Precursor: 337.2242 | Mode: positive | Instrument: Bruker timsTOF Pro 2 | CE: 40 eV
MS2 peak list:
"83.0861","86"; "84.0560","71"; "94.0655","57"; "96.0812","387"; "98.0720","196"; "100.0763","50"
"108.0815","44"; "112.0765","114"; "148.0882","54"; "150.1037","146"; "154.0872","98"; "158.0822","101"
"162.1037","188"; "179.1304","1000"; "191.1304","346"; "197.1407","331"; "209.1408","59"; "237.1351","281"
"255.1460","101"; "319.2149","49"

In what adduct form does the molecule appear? [M+H]+. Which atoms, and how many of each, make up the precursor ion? C17H29N4O3+. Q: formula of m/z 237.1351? C11H17N4O2+. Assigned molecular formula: C17H28N4O3. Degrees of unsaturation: 6. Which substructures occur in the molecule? amide; alcohol; piperidine. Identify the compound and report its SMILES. Cn1cnnc1CC1(O)CCCN(C(=O)COCC2CCCC2)C1.
